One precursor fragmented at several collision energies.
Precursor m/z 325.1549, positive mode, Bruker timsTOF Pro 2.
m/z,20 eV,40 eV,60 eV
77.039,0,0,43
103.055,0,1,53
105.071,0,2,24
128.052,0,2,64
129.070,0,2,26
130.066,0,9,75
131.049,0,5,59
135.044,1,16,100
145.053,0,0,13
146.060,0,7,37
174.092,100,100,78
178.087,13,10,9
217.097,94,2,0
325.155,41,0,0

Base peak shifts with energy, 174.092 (C11H12NO+) first, then 135.044 (C8H7O2+) at the top of the ramp.
{"adduct": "[M+H]+", "formula": "C19H20N2O3", "smiles": "O=C(NCCN1CCc2ccccc2C1=O)c1occ2c1CCC2"}
